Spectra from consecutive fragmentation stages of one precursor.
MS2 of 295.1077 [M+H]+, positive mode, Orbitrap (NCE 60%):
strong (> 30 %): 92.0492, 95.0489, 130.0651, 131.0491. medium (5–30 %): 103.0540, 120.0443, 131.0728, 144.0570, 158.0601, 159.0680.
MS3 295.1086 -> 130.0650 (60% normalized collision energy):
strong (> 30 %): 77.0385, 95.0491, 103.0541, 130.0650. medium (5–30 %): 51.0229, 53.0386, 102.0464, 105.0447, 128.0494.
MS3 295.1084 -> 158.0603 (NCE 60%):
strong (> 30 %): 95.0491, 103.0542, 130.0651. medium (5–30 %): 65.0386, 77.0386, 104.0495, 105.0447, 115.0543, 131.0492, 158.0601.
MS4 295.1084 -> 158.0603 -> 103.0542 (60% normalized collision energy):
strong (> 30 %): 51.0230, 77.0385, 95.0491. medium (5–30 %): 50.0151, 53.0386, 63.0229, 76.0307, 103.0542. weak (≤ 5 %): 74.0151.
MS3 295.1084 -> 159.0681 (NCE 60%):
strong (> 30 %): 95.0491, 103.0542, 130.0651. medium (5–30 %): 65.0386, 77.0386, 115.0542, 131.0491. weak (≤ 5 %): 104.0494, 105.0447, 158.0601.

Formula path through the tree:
C17H15N2O3+ -(C8H7NO3)-> C9H8N+
C17H15N2O3+ -(C7H7NO2)-> C10H8NO+ -(C2HNO)-> C8H7+
C17H15N2O3+ -(C7H6NO2)-> C10H9NO+
{"formula": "C17H14N2O3", "class": "1-benzopyrans", "smiles": "O=C(Nc1ccccc1)C12CC1C(=NO)c1ccccc1O2", "name": "PHCCC"}
